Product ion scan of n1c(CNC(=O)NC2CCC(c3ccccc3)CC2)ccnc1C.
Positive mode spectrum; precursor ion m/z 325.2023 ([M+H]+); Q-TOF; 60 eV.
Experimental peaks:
strong, >30%: 95.0605 [C5H7N2+], 107.0606 [C6H7N2+], 124.0871 [C6H10N3+]. medium, 5-30%: 80.0495 [C5H6N+], 81.0448 [C4H5N2+], 82.0526 [C4H6N2+], 83.0605 [C4H7N2+], 91.0544 [C7H7+], 97.0764 [C5H9N2+], 122.0716 [C6H8N3+], 150.0663 [C7H8N3O+]. weak, <5%: 66.0341 [C4H4N+], 68.0497 [C4H6N+], 78.0341 [C5H4N+], 117.0700 [C9H9+].
